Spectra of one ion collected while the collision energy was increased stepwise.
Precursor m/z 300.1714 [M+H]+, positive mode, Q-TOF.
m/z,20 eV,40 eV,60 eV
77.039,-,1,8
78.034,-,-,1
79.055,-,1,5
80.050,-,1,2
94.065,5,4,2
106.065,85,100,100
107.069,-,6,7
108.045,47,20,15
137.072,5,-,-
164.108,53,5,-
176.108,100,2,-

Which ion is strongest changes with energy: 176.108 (C11H14NO+) at the low end, 106.065 (C7H8N+) at the high end.
Fragments	176.108 C11H14NO+; 164.108 C10H14NO+; 108.045 C6H6NO+; 106.065 C7H8N+
Formula	C17H21N3O2
Smiles	c1cc(CNC(=O)c2cccn2C)ccc1NC(=O)C(C)C
